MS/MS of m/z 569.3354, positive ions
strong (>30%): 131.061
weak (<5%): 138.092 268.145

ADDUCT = [2M+H]+
FORMULA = C16H20N4O
FRAGMENTS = 131.061 C8H7N2+
RDBE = 9
GROUPS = lactam; secondary amine; benzene ring; pyrazole
SMILES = O=C1CCC(NCc2ccc3cn[nH]c3c2)C2(CCC2)N1
INSTRUMENT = Bruker timsTOF Pro 2
COLLISION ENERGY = 60 eV
CCS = 226.8
